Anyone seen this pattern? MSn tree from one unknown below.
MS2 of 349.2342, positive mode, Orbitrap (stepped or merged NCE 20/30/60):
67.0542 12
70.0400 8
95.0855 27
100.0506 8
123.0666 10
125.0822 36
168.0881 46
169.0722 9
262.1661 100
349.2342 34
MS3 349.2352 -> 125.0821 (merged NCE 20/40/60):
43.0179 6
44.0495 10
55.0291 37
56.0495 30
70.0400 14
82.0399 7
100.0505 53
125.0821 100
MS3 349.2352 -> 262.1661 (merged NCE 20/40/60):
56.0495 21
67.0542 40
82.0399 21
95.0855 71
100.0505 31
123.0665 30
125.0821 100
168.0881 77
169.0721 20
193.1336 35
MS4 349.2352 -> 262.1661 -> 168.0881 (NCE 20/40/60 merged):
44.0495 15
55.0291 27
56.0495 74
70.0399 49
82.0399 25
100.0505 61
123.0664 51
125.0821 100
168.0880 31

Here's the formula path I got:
C17H29N6O2+ -(C12H20N2O2)-> C5H9N4+
C17H29N6O2+ -(C4H9NO)-> C13H20N5O+ -(C7H10)-> C6H10N5O+
adduct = [M+H]+
formula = C17H28N6O2
smiles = O=C(NCC1(N2CCOCC2)CCCCC1)N1CCn2cnnc2C1
